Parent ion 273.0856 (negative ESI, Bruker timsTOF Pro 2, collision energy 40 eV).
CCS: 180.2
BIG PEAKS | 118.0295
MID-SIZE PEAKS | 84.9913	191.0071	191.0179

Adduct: [M-H]-
Precursor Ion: C12H12F3N2O2-
Formula: C12H13F3N2O2
Groups: amide, primary amine, benzene ring, trifluoromethyl
Smiles: C1(NC(=O)COC(F)(F)F)Cc2ccccc2C1N
